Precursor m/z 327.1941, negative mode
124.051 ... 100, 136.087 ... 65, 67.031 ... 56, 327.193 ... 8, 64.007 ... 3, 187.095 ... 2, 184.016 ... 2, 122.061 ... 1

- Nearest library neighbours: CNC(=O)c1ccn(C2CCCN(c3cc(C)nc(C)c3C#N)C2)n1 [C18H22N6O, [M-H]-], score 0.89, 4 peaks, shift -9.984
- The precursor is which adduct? [M-H]-
- Neutral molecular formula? C17H24N6O
- Write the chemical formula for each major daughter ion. 136.087 C7H10N3-, 124.051 C5H6N3O-, 67.031 C3H3N2-, 64.007 C3N2-
- Candidate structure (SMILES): C(=O)(NC)c1ccn(C2CCCN(c3cc(C)nc(CC)n3)C2)n1
- Name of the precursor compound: 1-[1-(2-ethyl-6-methylpyrimidin-4-yl)piperidin-3-yl]-N-methyl-1H-pyrazole-3-carboxamide
- Which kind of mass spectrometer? Bruker timsTOF Pro 2
- Energy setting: 20/40/60 eV combined
- CCS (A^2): 183.7
